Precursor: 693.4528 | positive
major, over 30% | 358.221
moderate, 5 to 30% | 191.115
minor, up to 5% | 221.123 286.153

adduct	[2M+Na]+
formula	C17H29N5O2
fragments	358.221 C17H29N5NaO2+; 286.153 C14H21N3NaO2+; 191.115 C9H16N2NaO+
smiles	CC(C)C(=O)NC1CCN(C(=O)C(c2cncn2C)N(C)C)CC1
instrument	Bruker timsTOF Pro 2
collision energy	60 eV
ccs	258.4
